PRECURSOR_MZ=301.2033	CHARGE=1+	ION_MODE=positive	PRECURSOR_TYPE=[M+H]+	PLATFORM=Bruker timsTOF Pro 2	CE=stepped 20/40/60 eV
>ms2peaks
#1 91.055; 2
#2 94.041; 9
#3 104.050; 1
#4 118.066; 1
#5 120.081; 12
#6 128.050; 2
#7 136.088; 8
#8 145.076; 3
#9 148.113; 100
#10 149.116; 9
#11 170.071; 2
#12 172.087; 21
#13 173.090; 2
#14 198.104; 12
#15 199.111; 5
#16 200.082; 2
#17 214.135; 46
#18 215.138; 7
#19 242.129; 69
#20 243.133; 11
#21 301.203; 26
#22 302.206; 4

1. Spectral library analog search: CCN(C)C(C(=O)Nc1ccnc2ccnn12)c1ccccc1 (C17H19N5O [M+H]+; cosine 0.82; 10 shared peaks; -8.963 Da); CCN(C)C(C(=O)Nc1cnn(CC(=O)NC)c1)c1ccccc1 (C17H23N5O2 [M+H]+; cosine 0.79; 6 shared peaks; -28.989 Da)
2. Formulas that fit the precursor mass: C15H29N2O2P (-2.1 ppm), C17H24N4O (+3.4 ppm), C11H26F2N4O3 (-4.2 ppm), C10H21FN10 (+8.5 ppm); 11 CHNOPSFCl formulas within 10 ppm
3. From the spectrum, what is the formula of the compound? C17H24N4O
4. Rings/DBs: 8
5. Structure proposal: CCN(C)C(C(=O)Nc1cc(C(C)C)n[nH]1)c1ccccc1
